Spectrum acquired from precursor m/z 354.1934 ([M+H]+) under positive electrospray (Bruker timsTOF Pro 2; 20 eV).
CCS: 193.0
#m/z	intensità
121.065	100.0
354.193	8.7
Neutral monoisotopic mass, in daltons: 353.1852. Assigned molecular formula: C19H23N5O2. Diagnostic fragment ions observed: 121.065 = methoxybenzyl. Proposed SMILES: C(=O)(Nc1ccn(Cc2ccc(OC)cc2)n1)N1CCC(C)(C#N)CC1.
